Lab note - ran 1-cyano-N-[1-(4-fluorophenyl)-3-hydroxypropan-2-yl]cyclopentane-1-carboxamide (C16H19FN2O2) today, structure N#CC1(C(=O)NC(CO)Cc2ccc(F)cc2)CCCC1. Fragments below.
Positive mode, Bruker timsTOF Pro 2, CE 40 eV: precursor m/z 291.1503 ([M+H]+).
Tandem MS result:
67.0552 57
83.0302 50
94.0657 108
96.0815 45
103.0550 22
109.0453 999
111.0924 45
115.0545 125
123.0611 26
133.0452 64
135.0610 336
